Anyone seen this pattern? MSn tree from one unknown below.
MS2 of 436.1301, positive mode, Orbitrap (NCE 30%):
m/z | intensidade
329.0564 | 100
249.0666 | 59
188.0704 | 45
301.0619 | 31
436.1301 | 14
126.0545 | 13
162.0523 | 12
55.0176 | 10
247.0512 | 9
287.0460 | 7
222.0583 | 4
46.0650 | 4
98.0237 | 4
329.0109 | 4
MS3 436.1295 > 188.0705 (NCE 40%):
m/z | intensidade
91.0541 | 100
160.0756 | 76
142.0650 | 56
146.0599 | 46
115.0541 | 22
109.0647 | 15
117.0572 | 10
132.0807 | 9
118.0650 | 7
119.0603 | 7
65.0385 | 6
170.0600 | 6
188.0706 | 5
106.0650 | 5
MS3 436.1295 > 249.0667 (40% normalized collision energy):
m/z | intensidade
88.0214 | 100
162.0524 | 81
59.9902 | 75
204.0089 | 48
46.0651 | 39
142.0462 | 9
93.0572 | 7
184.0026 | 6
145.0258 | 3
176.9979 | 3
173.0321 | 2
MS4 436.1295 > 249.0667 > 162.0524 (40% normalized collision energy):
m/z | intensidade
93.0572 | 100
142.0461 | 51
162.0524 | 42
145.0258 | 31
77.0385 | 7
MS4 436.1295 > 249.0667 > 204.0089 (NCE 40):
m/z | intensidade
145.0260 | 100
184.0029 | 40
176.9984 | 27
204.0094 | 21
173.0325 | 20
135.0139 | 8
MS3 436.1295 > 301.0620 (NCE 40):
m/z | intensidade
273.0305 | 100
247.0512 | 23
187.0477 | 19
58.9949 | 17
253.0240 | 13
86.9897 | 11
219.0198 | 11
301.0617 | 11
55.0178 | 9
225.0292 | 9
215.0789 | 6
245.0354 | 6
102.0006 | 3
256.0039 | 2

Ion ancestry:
C21H21F3N3O2S+ -(C10H11F3N2S)-> C11H10NO2+
C21H21F3N3O2S+ -(C11H9NO2)-> C10H12F3N2S+ -(C2H7N)-> C8H5F3NS+
C21H21F3N3O2S+ -(C8H9NO)-> C13H12F3N2OS+
Which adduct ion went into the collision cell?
[M+H]+
Suggest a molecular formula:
C21H20F3N3O2S
SMILES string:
CCN1C(=O)C(CC(=O)Nc2cccc(C)c2)SC1=Nc1cccc(C(F)(F)F)c1
